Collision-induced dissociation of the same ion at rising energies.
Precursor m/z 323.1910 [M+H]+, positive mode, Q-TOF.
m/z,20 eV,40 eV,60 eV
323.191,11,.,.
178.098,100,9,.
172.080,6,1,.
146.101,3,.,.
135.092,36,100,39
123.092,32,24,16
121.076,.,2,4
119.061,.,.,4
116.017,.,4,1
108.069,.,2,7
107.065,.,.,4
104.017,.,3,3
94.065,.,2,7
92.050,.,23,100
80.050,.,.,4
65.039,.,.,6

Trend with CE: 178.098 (C9H12N3O+) dominant early, 92.050 (C6H6N+) dominant late.
Give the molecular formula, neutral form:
C16H26N4OS
Structure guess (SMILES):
CC(C)C1CN(C(=O)NCc2cccnc2N(C)C)CCS1
